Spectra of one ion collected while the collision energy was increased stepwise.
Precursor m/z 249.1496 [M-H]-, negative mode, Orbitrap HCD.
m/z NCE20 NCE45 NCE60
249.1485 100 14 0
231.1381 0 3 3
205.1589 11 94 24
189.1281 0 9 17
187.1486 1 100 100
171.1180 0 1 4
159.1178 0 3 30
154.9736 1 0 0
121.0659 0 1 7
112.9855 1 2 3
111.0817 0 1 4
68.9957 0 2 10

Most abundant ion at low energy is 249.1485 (C15H21O3-); at high energy it is 187.1486 (C14H19-).
1. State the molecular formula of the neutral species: C15H22O3
2. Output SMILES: CC1CCC2C(C(=O)O)=CC3(O)CC(C)(C)CC123
